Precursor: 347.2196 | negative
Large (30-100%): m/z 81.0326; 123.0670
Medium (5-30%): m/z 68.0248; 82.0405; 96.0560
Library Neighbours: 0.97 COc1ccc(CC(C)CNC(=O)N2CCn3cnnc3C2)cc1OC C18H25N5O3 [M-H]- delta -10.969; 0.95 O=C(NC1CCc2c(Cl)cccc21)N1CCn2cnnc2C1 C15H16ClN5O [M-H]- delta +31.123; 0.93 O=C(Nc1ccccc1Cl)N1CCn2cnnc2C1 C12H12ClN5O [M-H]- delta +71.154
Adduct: [M-H]-
Neutral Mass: 348.2274
Candidate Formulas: C17H28N6O2 (-1.4 ppm), C19H31F3O2 (-2.1 ppm), C16H32N2O6 (+2.4 ppm), C19H37ClOS (+4.3 ppm), C14H29FN6O3 (-4.7 ppm); 12 CHNOPSFCl formulas within 5 ppm
Formula: C17H28N6O2
Precursor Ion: C17H27N6O2-
Smiles: O=C(NCC1(N2CCOCC2)CCCCC1)N1CCn2cnnc2C1
Instrument: Orbitrap ID-X
Collision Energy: NCE 60
